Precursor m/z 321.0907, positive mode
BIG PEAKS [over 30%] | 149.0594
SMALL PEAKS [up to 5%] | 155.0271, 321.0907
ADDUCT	[M+H]+
NEUTRAL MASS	320.0831
FORMULA	C15H16N2O4S
SMILES	COc1cc(C(=O)NCc2nc(C)c(C(=O)O)s2)ccc1C
INSTRUMENT	Orbitrap ID-X
COLLISION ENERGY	20% (normalized)
